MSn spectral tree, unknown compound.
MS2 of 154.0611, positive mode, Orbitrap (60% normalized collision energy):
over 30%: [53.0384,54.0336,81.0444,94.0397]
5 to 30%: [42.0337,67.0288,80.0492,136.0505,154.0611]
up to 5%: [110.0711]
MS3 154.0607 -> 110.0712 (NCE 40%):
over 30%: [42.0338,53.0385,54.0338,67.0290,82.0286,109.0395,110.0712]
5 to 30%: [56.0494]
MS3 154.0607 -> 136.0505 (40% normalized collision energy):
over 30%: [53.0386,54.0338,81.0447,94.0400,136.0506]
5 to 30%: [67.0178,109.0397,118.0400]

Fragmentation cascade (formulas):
C6H8N3O2+ -(CO2)-> C5H8N3+
C6H8N3O2+ -(H2O)-> C6H6N3O+
Ionization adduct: [M+H]+. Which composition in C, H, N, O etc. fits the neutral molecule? C6H7N3O2. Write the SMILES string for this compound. O=C(O)c1cnn2c1NCC2.
